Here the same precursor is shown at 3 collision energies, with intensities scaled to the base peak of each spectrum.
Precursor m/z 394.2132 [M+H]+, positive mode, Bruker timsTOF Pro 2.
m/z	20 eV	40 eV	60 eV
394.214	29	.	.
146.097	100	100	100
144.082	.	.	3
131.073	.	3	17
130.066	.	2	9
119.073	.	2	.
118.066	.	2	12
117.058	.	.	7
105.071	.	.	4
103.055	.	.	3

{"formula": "C23H27N3O3", "smiles": "Cc1c(NC(=O)C(C)N2CCc3ccccc32)cccc1C(=O)N1CCOCC1", "name": "2-(2,3-dihydro-1H-indol-1-yl)-N-[2-methyl-3-(morpholine-4-carbonyl)phenyl]propanamide"}
